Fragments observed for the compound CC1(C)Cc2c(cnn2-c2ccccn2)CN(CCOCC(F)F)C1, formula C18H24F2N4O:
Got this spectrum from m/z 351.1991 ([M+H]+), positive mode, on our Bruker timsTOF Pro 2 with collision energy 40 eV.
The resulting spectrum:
LARGE (above 30% of base peak): 172.088 | MEDIUM (5-30%): 145.077, 160.088, 228.150 | SMALL (below 5%): 118.053 [C7H6N2+], 151.076, 157.064, 226.133 [C14H16N3+]
CCS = 178.1
